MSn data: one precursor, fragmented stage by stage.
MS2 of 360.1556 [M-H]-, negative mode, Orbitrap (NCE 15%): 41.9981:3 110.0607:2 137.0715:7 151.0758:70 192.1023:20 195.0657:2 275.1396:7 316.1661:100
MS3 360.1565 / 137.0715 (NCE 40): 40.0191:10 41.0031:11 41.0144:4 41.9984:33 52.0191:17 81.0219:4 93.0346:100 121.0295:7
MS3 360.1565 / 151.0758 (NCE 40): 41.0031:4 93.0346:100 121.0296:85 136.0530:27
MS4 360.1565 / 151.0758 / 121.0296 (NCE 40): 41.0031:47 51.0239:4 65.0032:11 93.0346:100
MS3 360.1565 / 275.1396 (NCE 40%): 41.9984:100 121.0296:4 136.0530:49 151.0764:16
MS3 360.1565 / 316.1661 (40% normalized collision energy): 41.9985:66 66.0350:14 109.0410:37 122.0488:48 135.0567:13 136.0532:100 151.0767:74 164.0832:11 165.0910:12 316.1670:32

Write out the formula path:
C18H22N3O5-, minus C11H13NO4 gives C7H9N2O-
C18H22N3O5-, minus C9H11N3O3 gives C9H11O2-, minus C2H6 gives C7H5O2-
C18H22N3O5-, minus CO2 gives C17H22N3O3-
Formula: C18H23N3O5
What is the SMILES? COc1cc(OC)cc(C(C(=O)O)N2CCCC(c3nc(C)no3)C2)c1
